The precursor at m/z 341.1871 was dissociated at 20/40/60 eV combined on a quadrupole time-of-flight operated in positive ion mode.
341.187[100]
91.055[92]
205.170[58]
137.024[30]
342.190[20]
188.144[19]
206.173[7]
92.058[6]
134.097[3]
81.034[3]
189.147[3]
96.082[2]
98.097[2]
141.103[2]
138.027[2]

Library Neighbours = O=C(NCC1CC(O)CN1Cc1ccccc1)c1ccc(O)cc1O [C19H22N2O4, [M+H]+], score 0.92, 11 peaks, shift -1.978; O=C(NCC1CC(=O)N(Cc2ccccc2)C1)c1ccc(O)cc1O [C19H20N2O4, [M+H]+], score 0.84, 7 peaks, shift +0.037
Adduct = [M+H]+
Formula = C20H24N2O3
Fragments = 205.170 C13H21N2+, 188.144 C13H18N+, 137.024 C7H5O3+, 134.097 C9H12N+, 91.055 C7H7+
Diagnostic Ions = 91.055 = benzyl/tropylium
Smiles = O=C(NCC1CCCN(Cc2ccccc2)C1)c1ccc(O)cc1O
